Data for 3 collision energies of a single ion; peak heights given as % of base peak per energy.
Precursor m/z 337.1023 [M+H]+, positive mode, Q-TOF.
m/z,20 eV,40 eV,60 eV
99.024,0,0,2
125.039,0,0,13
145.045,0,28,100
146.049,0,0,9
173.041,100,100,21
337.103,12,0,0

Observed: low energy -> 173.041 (C11H6FO+) base peak; high energy -> 145.045 (C10H6F+) base peak.
{"fragments": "173.041 C11H6FO+; 145.045 C10H6F+", "formula": "C16H17FN2O3S", "smiles": "NS(=O)(=O)C1CCCN(C(=O)c2ccc(F)c3ccccc23)C1"}
